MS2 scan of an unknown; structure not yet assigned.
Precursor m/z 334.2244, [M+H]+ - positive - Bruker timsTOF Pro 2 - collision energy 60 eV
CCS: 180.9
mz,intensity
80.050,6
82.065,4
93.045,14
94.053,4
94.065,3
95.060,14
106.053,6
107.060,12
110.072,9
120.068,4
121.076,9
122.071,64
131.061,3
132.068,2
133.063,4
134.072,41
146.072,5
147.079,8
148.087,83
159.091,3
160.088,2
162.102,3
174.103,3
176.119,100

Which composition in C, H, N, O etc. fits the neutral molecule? C17H27N5O2
Please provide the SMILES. C1CN(C(=O)CCNC2CCCN(c3ccc(C)nn3)C2)CCO1
